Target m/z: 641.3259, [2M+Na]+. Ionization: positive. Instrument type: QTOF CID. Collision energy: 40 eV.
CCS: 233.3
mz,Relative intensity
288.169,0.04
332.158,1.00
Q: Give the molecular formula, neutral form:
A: C15H23N3O4
Q: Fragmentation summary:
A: 332.158 C15H23N3NaO4+; 288.169 C14H23N3NaO2+
Q: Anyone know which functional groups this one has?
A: amide; piperidine
Q: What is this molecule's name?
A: 5-[1-(2-ethyloxane-3-carbonyl)piperidin-4-yl]-2,3-dihydro-1,3,4-oxadiazol-2-one
Q: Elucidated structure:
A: CCC1OCCCC1C(=O)N1CCC(c2n[nH]c(=O)o2)CC1
